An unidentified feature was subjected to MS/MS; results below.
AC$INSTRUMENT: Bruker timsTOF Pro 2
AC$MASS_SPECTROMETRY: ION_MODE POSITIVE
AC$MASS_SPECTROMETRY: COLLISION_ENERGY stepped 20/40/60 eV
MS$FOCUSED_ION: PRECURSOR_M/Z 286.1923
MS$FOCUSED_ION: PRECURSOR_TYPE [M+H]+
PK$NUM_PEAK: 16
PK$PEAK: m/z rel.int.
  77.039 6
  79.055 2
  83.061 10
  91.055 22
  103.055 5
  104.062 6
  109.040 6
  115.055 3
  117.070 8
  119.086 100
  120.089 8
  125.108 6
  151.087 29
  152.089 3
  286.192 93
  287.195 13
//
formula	C17H23N3O
smiles	Cc1ccc(CNC(=O)c2c(C)n[nH]c2C(C)C)c(C)c1
name	N-[(2,4-dimethylphenyl)methyl]-3-methyl-5-(propan-2-yl)-1H-pyrazole-4-carboxamide
